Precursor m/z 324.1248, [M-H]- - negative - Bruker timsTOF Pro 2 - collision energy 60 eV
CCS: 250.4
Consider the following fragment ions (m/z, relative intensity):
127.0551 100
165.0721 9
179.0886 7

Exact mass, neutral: 325.1314
Molecular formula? C19H19NO4
Key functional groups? carboxylic acid; amide; benzene ring
Proposed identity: 1-{3-[(naphthalen-1-yl)methoxy]azetidine-1-carbonyl}cyclopropane-1-carboxylic acid
Propose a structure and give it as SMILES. O=C(O)C1(C(=O)N2CC(OCc3cccc4ccccc34)C2)CC1
